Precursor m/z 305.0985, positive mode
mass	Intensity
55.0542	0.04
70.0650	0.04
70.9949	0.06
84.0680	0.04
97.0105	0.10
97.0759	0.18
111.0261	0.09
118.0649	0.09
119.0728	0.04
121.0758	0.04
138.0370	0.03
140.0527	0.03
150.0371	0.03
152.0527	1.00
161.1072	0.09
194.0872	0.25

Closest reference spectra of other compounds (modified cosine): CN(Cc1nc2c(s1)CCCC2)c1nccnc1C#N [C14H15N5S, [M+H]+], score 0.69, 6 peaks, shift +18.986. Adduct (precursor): [M+H]+. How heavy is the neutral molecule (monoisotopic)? 304.0915. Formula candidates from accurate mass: C8H16F3N4O3P (0.0 ppm), C12H20N2O3S2 (-1.0 ppm), C7H21ClN6OS2 (+1.8 ppm), C8H17FN2O9 (-1.9 ppm), C12H14F6O2 (+4.7 ppm); 32 CHNOPSFCl formulas within 5 ppm. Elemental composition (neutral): C12H20N2O3S2. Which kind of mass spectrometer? Orbitrap ID-X. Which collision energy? NCE 60.
